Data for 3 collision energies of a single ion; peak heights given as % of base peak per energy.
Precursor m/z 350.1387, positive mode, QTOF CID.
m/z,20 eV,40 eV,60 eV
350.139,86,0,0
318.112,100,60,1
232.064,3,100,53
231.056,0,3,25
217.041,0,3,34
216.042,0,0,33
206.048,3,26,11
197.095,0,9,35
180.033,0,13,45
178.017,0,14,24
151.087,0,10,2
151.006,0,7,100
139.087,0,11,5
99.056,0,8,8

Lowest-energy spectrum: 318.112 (C15H17ClN5O+) on top. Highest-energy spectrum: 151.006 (C7H4ClN2+) on top.
Ion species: [M+H]+. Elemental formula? C16H20ClN5O2. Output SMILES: COCCN1C(=O)NC2CN(c3ncc(Cl)c(C)c3C#N)CCC21.
